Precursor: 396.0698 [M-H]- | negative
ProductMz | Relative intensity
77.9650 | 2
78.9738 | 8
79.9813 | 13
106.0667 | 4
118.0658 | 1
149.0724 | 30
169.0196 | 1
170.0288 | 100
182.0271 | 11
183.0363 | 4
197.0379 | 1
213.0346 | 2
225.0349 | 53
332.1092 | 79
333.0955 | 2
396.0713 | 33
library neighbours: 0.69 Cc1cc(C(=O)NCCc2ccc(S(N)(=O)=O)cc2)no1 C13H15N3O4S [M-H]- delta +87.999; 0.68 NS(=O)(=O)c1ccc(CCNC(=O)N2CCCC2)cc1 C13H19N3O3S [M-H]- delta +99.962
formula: C16H19N3O5S2
groups: amide; sulfonamide; benzene ring
smiles: Cc1cc(CNC(=O)c2ccc(S(N)(=O)=O)c(C)c2)ccc1S(N)(=O)=O
instrument: Bruker timsTOF Pro 2
collision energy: 40 eV
ccs: 176.9
